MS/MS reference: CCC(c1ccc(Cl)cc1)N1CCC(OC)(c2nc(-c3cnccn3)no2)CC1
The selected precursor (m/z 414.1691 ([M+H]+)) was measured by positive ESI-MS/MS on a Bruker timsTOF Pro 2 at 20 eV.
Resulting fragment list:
strong (>30%): 153.0476 [C9H10Cl+] 262.1303 [C12H16N5O2+] 414.1701 [C21H25ClN5O2+] 230.1043 [C11H12N5O+]
medium (5-30%): 125.0160 [C7H6Cl+]
weak (<5%): 114.0920 [C6H12NO+]
Ion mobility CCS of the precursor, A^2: 196.4
